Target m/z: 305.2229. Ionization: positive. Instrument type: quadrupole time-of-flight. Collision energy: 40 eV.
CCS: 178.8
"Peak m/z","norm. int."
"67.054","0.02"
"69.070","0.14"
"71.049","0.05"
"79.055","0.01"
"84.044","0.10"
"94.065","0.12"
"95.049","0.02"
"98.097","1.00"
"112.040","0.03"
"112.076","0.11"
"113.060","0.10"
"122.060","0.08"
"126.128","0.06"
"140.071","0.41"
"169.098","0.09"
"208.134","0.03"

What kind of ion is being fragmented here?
[M+H]+
Proposed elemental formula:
C18H28N2O2
What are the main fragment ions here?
140.071 C7H10NO2+; 112.076 C6H10NO+; 98.097 C6H12N+; 94.065 C6H8N+; 69.070 C5H9+
Rings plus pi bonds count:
6
Putative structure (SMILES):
C1C(=O)N(C2CCCC2)CC1C(=O)N(CC=C)C1CCCC1
